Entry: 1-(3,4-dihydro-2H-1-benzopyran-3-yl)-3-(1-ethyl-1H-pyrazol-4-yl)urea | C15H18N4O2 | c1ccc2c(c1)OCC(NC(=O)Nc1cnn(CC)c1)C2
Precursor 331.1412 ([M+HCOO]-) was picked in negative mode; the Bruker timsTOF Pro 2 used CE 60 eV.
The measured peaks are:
MAJOR, over 30%	107.0504
MODERATE, 5 to 30%	81.0332 93.0209 106.0428 148.0770
MINOR, up to 5%	106.0286 119.0484 132.0578
CCS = 184.7
